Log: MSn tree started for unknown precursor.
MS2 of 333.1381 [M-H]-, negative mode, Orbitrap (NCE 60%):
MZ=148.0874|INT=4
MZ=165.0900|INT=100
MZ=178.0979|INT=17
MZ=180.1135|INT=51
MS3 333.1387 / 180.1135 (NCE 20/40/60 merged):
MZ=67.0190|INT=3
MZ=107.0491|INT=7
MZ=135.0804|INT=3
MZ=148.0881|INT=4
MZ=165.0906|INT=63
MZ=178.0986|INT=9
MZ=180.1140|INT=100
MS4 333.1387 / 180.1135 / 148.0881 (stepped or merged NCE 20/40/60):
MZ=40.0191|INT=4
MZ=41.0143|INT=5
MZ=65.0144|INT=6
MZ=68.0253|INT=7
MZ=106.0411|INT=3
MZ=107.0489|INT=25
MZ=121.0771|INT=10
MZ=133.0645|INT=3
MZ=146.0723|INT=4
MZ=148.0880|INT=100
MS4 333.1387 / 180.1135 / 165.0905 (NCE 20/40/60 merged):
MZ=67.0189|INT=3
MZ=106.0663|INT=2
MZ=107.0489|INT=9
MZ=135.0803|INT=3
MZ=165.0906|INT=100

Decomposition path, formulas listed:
C16H21N4O2S-, minus C7H7NOS gives C9H14N3O-, minus CH4O gives C8H10N3-
C16H21N4O2S-, minus C7H7NOS gives C9H14N3O-, minus CH3 gives C8H11N3O-
1. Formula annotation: C16H22N4O2S
2. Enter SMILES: O1CCCC(c2cc(NC(=O)NC(C)c3cccs3)n(C)n2)C1
